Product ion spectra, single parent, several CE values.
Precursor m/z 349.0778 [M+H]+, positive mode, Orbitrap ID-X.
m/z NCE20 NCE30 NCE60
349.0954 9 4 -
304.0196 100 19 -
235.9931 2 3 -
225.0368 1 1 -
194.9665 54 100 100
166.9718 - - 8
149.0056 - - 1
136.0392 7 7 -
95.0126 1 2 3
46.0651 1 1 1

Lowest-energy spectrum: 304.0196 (C15H11ClNO2S+) on top. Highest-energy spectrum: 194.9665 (C9H4ClOS+) on top.
FRAGMENTS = 304.0196 C15H11ClNO2S+; 194.9665 C9H4ClOS+
FORMULA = C17H17ClN2O2S
NAME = 3-chloro-N-[2-(dimethylamino)-2-(2-furyl)ethyl]-1-benzothiophene-2-carboxamide
SMILES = CN(C)C(CNC(=O)c1sc2ccccc2c1Cl)c1ccco1
